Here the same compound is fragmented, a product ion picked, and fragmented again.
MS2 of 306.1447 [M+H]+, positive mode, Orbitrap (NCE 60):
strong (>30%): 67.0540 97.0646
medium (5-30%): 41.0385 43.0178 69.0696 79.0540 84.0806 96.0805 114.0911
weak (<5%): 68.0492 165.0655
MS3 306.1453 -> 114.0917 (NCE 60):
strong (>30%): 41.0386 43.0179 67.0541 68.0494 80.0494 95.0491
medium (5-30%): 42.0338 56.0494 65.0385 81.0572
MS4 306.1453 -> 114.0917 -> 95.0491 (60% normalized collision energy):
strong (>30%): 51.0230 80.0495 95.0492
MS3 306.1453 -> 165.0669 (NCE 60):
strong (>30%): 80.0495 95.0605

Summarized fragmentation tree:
C15H20N3O4+ -(C9H8N2O3)-> C6H12NO+ -(H5N)-> C6H7O+
C15H20N3O4+ -(C7H11NO2)-> C8H9N2O2+
Neutral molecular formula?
C15H19N3O4
What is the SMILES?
NC(C(=O)Nc1ccc2c(c1)OCC(=O)N2)C1CCOCC1
